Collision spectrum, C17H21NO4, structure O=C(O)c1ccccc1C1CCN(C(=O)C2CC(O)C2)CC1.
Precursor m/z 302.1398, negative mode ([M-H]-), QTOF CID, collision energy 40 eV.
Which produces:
84.045 6
96.045 100
110.060 6
117.071 8
158.098 8
171.083 4
184.114 9
202.124 22
